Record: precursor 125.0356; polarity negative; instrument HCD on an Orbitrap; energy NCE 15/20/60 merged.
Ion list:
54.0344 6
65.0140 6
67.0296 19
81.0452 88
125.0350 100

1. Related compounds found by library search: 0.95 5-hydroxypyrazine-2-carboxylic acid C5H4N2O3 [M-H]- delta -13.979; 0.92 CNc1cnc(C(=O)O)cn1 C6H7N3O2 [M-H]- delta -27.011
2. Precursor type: [M-H]-
3. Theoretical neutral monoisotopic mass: 126.0429
4. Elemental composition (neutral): C5H6N2O2
5. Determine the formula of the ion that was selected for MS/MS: C5H5N2O2-
6. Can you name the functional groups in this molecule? carboxylic acid, pyrazole
7. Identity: 2-(1H-Pyrazol-1-Yl)Acetic Acid
8. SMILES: O=C(O)Cn1cccn1
